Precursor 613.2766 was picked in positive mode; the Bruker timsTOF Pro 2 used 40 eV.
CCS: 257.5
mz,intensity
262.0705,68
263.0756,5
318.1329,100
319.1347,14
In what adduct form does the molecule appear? [2M+Na]+
Exact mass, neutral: 295.1433
So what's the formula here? C16H17N5O
Which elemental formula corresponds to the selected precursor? C32H34N10NaO2+
Q: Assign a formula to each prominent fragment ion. 318.1329 C16H17N5NaO+, 262.0705 C12H9N5NaO+
Give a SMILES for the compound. CC(C)(C)n1c(NC(=O)c2cnccn2)nc2ccccc21
Can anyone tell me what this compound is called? N-(1-tert-butyl-1H-1,3-benzodiazol-2-yl)pyrazine-2-carboxamide
